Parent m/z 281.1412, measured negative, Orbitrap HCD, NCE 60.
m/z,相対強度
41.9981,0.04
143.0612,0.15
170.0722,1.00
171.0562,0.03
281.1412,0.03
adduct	[M-H]-
candidate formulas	C16H18N4O (+1.5 ppm), C12H23FO6 (+2.2 ppm), C8H22N6O3S (+3.8 ppm); 8 CHNOPSFCl formulas within 5 ppm
formula	C16H18N4O
fragments	171.0562 C10H7N2O-; 170.0722 C10H8N3-; 41.9981 CNO-
smiles	O=C(Nc1cnc(-c2ccccc2)nc1)C1CCNCC1
